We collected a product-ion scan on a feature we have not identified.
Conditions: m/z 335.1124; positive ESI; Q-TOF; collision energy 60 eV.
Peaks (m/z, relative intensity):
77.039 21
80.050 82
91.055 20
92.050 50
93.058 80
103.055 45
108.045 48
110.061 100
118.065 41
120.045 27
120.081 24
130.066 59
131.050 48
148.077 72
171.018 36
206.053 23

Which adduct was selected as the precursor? [M+H]+. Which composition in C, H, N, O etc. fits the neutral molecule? C16H13F3N4O. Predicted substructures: aniline nitrogen; nitrile; pyridine; trifluoromethyl. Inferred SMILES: N#Cc1ccc(C(F)(F)F)nc1NC1CCOC1c1cccnc1.
